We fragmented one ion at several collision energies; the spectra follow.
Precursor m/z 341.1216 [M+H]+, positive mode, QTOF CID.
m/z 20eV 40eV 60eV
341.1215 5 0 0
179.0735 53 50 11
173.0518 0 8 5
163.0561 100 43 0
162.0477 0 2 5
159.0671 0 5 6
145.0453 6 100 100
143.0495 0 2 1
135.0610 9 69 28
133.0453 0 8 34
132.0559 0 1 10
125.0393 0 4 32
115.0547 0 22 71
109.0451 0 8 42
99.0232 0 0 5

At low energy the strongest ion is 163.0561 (C10H8FO+), but at high energy 145.0453 (C10H6F+) outgrows it.
Question: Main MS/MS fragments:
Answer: 163.0561 C10H8FO+, 145.0453 C10H6F+, 133.0453 C9H6F+, 115.0547 C9H7+, 109.0451 C7H6F+
Question: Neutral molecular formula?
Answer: C18H14F2N4O
Question: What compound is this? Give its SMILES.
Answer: O=C(Nc1cccc(F)c1-c1nc[nH]n1)C1CC1c1ccc(F)cc1
